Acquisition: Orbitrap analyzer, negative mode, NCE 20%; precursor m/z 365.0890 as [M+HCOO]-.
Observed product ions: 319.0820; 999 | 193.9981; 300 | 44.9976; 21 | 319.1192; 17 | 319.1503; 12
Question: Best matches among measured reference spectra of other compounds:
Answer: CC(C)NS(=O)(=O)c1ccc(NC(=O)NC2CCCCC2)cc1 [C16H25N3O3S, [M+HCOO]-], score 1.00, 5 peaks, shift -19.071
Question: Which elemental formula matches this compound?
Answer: C14H16ClF3N2O
Question: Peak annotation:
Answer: 319.0820 C14H15ClF3N2O-, 193.9981 C7H4ClF3N-
Question: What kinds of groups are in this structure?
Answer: urea; benzene ring; trifluoromethyl; aryl chloride
Question: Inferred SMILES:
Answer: O=C(Nc1ccc(Cl)c(C(F)(F)F)c1)NC1CCCCC1
